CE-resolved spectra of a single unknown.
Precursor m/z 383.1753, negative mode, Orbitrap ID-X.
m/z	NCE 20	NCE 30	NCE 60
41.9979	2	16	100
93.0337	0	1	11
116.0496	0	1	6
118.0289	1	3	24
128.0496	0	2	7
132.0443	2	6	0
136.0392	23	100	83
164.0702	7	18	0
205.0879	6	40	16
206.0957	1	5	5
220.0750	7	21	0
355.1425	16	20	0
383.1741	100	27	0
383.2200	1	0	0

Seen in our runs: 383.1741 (C25H23N2O2-) tops the low-energy scan, 41.9979 (CNO-) tops the high-energy scan.
Q: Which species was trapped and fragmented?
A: [M-H]-
Q: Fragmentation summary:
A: 355.1425 C23H19N2O2-, 220.0750 C15H10NO-, 205.0879 C15H11N-, 164.0702 C9H10NO2-, 136.0392 C7H6NO2-, 118.0289 C7H4NO-, 93.0337 C6H5O-, 41.9979 CNO-
Q: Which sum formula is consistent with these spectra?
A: C25H24N2O2
Q: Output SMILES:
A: CCOc1ccccc1C(=O)NCC(c1ccccc1)c1c[nH]c2ccccc12
